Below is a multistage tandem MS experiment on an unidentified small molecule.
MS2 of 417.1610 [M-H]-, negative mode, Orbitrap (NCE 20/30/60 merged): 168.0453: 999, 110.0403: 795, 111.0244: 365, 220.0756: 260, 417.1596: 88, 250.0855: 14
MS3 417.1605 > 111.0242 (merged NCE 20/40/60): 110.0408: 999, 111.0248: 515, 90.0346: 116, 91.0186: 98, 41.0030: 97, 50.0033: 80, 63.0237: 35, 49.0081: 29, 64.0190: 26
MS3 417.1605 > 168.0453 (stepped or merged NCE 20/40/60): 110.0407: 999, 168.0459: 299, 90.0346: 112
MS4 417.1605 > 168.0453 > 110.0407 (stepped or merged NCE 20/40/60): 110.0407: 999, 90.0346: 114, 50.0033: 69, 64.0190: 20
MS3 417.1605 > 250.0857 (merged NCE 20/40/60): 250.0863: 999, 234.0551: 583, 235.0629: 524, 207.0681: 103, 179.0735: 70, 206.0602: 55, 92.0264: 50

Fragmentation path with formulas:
C25H22FN2O3- -(C16H19FN2O3)-> C9H3-
C25H22FN2O3- -(C14H16FNO2)-> C11H6NO-
C25H22FN2O3- -(C9H10FNO)-> C16H12NO2-
1. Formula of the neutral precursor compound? C25H23FN2O3
2. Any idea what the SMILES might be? COc1ccc(C(CNC(=O)COc2ccc(F)cc2)c2c[nH]c3ccccc23)cc1
